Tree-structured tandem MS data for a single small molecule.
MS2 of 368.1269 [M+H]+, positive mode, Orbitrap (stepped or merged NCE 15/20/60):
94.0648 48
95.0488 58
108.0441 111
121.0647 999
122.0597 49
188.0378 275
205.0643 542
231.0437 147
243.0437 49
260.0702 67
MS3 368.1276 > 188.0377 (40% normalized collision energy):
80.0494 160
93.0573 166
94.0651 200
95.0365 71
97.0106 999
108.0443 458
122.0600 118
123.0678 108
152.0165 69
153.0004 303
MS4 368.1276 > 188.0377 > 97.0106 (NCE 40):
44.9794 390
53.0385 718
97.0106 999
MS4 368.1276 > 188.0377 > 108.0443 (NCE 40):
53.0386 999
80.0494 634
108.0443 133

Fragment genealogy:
C16H22N3O5S+ -(C9H12N2O2)-> C7H10NO3S+ -(C2H5NO3)-> C5H5S+
C16H22N3O5S+ -(C9H12N2O2)-> C7H10NO3S+ -(CH4O2S)-> C6H6NO+
Predicted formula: C16H21N3O5S
SMILES: COc1ccc(CNC(=O)N2CC3(C2)C(C(N)=O)CCS3(=O)=O)cc1
